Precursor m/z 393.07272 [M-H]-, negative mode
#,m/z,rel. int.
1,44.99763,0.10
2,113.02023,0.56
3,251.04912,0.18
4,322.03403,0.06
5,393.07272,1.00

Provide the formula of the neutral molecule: C18H16F2N2O4S
Deduced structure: COC(=O)c1c(NC(=O)c2c(F)cccc2F)sc2c1CCN(C(C)=O)C2
Which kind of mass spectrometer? Orbitrap ID-X
Which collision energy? 20% (normalized)
